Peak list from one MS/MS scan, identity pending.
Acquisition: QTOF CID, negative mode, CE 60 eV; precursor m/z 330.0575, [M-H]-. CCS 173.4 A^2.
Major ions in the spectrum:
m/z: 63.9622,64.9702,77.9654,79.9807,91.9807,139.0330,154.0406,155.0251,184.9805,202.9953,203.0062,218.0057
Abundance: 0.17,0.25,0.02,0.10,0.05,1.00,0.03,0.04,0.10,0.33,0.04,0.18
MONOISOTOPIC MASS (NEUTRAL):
331.0645
Parent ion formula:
C14H17ClNO4S-
Which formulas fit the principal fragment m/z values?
218.0057 C8H9ClNO2S-; 139.0330 C8H8Cl-; 64.9702 HO2S-
Which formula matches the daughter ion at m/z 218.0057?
C8H9ClNO2S-
For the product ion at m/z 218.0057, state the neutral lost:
C6H8O2
What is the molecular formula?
C14H18ClNO4S
What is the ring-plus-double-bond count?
6
Groups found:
carboxylic acid; sulfonamide; benzene ring; piperidine; aryl chloride
Which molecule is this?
1-(4-chloro-2,5-dimethylbenzenesulfonyl)piperidine-4-carboxylic acid
Q: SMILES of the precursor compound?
Cc1cc(S(=O)(=O)N2CCC(C(=O)O)CC2)c(C)cc1Cl
